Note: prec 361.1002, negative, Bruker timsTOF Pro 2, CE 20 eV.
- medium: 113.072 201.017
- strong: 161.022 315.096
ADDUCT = [M+HCOO]-
NEUTRAL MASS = 316.1035
FORMULA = C14H15F3N2O3
SMILES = NC(=O)C1CCN(C(=O)COc2cccc(C(F)(F)F)c2)C1
NAME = 1-{2-[3-(trifluoromethyl)phenoxy]acetyl}pyrrolidine-3-carboxamide
